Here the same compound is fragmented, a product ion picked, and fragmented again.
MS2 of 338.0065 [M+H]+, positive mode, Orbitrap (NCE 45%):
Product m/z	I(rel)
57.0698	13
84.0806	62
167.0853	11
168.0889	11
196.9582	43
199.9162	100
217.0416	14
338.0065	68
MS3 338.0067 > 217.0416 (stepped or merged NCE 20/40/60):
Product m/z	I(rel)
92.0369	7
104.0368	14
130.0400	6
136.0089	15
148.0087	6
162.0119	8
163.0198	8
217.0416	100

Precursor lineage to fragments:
C12H13BrN5S+ -(C3H6Br)-> C9H7N5S+
Composition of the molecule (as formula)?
C12H12BrN5S
Resolved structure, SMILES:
CC(C)Cc1nnc2sc(-c3cncc(Br)c3)nn12
